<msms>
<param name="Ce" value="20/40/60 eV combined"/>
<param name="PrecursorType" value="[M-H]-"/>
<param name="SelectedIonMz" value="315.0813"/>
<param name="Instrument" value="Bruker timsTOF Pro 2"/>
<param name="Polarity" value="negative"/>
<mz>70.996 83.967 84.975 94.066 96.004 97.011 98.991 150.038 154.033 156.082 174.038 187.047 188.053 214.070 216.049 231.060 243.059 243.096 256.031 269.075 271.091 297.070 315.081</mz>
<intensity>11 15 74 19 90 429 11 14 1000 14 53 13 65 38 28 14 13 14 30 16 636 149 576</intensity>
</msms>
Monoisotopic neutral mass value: 316.0882
Write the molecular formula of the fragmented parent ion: C16H15N2O3S-
Determine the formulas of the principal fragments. 297.070 C16H13N2O2S-, 271.091 C15H15N2OS-, 174.038 C10H8NS-
Which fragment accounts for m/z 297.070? C16H13N2O2S-
Which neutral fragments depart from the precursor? H2O (water) to 297.070, CO2 (carbon dioxide) to 271.091
Q: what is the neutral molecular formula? C16H16N2O3S
Equivalents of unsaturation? 10
Which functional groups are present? carboxylic acid; amide; benzene ring; thiazole
Deduced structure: s1cc(C(=O)N(CC(=O)O)C2CC2)nc1-c1ccccc1C
